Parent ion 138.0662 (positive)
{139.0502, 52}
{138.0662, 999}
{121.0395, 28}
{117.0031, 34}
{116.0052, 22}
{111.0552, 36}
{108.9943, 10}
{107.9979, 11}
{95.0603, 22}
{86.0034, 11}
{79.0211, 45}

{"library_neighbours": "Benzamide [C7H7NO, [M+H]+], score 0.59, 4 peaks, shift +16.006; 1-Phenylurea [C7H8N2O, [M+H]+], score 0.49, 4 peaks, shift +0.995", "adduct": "[M+H]+", "neutral_mass": "137.0589", "candidate_formulas": "C6H7N3O (+0.1 ppm)", "formula": "C6H7N3O", "class": "Pyridines and derivatives / Pyridinecarboxylic acids and derivatives", "np_class": "Alkaloids > Peptide alkaloids > Simple amide alkaloids", "groups": "amide, pyridine", "smiles": "NC(=O)c1ccc(N)nc1", "name": "6-aminonicotinamide", "reported_from": "Escherichia coli", "instrument": "Orbitrap ID-X", "collision_energy": "NCE 20"}
